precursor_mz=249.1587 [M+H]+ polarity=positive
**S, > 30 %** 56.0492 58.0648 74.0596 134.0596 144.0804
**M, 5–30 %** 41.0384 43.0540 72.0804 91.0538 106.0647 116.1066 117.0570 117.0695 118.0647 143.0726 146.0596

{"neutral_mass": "248.1525", "candidate_formulas": "C9H21ClN6 (-0.8 ppm), C7H17FN8O (+2.0 ppm), C14H20N2O2 (-4.2 ppm)", "formula": "C14H20N2O2", "precursor_ion": "C14H21N2O2+", "class": "Indoles", "groups": "alcohol, secondary amine, benzene ring, indole", "smiles": "CC(C)NCC(O)COc1cccc2[nH]ccc12", "name": "pindolol", "instrument": "Orbitrap ID-X", "collision_energy": "NCE 60"}
